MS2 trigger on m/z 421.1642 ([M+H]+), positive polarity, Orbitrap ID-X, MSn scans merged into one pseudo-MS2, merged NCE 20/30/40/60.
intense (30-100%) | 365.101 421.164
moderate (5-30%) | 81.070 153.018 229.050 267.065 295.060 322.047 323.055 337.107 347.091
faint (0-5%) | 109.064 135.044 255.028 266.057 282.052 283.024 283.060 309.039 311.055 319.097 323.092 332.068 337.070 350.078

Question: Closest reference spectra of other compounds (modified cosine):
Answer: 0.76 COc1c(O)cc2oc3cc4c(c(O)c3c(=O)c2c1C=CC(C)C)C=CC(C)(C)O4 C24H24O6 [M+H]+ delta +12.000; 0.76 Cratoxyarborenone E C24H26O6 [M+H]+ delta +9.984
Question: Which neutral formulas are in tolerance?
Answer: C25H24O6 (-0.9 ppm), C18H24N6O4S (-2.5 ppm), C26H28OS2 (-2.9 ppm), C16H18F2N10O2 (-3.1 ppm); 93 CHNOPSFCl formulas within 5 ppm
Question: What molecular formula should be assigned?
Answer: C25H24O6
Question: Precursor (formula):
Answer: C25H25O6+
Question: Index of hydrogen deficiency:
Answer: 14
Question: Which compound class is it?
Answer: Flavonoids
Question: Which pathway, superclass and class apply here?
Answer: Shikimates and Phenylpropanoids / Flavonoids
Question: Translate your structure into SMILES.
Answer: CC(C)=CCc1c(-c2ccc(O)c3c2OC(C)(C)C=C3)oc2cc(O)cc(O)c2c1=O
Question: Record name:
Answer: Kuwanon A
